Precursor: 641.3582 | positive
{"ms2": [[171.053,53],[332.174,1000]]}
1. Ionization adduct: [2M+Na]+
2. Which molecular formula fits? C19H23N3O
3. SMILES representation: CC(NC(=O)N1CCC(Cc2ccccc2)C1)c1ccccn1
4. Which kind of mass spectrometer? Bruker timsTOF Pro 2
5. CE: stepped 20/40/60 eV
6. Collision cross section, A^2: 257.8
